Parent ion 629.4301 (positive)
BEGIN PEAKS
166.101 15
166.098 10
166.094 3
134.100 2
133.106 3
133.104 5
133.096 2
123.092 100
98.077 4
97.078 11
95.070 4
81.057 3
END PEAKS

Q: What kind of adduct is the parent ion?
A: [2M+H]+
Q: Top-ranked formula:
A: C18H26N4O
Q: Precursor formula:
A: C36H53N8O2+
Q: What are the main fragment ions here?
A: 166.098 C8H12N3O+, 123.092 C7H11N2+
Q: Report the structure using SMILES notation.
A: c1(C(C)NC(=O)NC(C)c2cn(C)nc2C)cc(C)cc(C)c1
Q: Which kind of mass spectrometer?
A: Bruker timsTOF Pro 2
Q: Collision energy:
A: 60 eV
Q: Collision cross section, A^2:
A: 260.0
